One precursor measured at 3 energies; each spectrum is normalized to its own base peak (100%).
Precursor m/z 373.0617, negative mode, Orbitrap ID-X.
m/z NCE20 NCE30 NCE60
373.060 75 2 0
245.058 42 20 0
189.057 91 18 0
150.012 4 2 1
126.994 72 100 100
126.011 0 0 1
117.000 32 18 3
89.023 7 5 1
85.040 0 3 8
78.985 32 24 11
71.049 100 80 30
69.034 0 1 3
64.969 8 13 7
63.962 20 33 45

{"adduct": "[M-H]-", "fragments": "117.000 C4H5O2S-, 78.985 CH3O2S-, 71.049 C4H7O-, 64.969 HO2S-", "formula": "C15H19ClN2O5S", "name": "2-(4-chlorophenoxy)-N'-[2-(1,1-dioxothiolan-3-yl)acetyl]propanehydrazide", "smiles": "CC(Oc1ccc(Cl)cc1)C(=O)NNC(=O)CC1CCS(=O)(=O)C1"}
